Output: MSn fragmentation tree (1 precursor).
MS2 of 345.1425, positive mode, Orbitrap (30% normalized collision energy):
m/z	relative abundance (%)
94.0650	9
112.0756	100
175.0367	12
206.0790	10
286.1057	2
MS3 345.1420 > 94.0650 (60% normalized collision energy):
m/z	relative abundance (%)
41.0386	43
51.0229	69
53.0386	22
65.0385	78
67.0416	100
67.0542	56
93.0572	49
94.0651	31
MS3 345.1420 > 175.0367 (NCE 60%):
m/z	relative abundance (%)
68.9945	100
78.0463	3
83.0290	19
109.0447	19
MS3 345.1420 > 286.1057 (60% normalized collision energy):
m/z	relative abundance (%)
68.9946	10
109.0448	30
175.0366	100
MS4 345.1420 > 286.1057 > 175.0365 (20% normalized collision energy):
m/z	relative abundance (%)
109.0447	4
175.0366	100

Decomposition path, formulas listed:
C16H20F3N2O3+ -(C10H12F3NO3)-> C6H8N+
C16H20F3N2O3+ -(C8H14N2O2)-> C8H6F3O+
C16H20F3N2O3+ -(C2H5NO)-> C14H15F3NO2+ -(C6H9NO)-> C8H6F3O+
adduct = [M+H]+
formula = C16H19F3N2O3
smiles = CN(Cc1ccc(OC(F)(F)F)cc1)C(=O)C1CC2OCCC2N1
name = rac-(3aR,5R,6aR)-N-methyl-N-{[4-(trifluoromethoxy)phenyl]methyl}-hexahydro-2H-furo[3,2-b]pyrrole-5-carboxamide
